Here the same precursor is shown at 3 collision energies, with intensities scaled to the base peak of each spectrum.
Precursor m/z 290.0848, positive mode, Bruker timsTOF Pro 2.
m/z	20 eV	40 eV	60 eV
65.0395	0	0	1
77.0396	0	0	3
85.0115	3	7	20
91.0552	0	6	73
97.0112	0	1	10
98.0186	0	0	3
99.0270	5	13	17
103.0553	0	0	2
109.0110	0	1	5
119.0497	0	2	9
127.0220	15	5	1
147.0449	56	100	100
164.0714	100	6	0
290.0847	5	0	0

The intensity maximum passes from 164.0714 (C9H10NO2+) at low energy to 147.0449 (C9H7O2+) at high energy.
ADDUCT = [M+H]+
FRAGMENTS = 164.0714 C9H10NO2+, 147.0449 C9H7O2+, 127.0220 C6H7OS+, 99.0270 C5H7S+, 97.0112 C5H5S+, 91.0552 C7H7+, 85.0115 C4H5S+
FORMULA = C15H15NO3S
SMILES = O=C(NC(CO)c1ccsc1)c1cccc2c1OCC2
NAME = N-[2-hydroxy-1-(thiophen-3-yl)ethyl]-2,3-dihydro-1-benzofuran-7-carboxamide
